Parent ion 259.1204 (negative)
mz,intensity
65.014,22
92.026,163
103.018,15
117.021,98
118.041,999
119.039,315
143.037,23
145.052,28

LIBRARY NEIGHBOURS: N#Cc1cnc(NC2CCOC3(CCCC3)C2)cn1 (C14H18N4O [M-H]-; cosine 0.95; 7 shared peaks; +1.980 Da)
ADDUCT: [M-H]-
NEUTRAL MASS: 260.1273
FORMULA: C13H16N4O2
GROUPS: alcohol; nitrile
SMILES: N#Cc1cnc(NC2CC(O)C23CCOCC3)cn1
NAME: 5-{[(1R,3R)-3-hydroxy-7-oxaspiro[3.5]nonan-1-yl]amino}pyrazine-2-carbonitrile
INSTRUMENT: Bruker timsTOF Pro 2
COLLISION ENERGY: 60 eV
CCS: 160.6
